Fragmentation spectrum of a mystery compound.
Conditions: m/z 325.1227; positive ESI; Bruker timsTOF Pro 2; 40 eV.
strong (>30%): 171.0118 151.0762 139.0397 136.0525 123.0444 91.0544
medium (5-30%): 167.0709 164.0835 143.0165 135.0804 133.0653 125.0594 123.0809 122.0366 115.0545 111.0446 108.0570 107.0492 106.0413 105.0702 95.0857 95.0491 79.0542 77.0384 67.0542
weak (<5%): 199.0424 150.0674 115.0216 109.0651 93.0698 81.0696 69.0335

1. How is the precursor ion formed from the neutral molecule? [M+H]+
2. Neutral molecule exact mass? 324.1144
3. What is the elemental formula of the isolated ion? C15H21N2O4S+
4. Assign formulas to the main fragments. 164.0835 C10H12O2+, 151.0762 C9H11O2+, 135.0804 C9H11O+, 133.0653 C9H9O+, 123.0809 C8H11O+, 115.0545 C9H7+, 105.0702 C8H9+, 77.0384 C6H5+
5. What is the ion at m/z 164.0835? C10H12O2+
6. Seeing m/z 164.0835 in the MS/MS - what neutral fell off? C5H9N2O2S
7. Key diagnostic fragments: 77.0384 = phenyl
8. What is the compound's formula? C15H20N2O4S
9. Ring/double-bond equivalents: 7
10. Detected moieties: benzene ring; imidazole
11. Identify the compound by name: 1-(2,5-diethoxy-4-methylbenzenesulfonyl)-2-methyl-1H-imidazole
12. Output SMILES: CCOc1cc(S(=O)(=O)n2ccnc2C)c(OCC)cc1C
